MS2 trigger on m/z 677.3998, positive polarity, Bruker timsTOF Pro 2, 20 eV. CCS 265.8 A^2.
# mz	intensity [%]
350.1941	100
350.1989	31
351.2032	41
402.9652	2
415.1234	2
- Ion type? [2M+Na]+
- what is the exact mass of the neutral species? 327.2059
- Anyone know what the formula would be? C18H25N5O
- Degree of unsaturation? 9
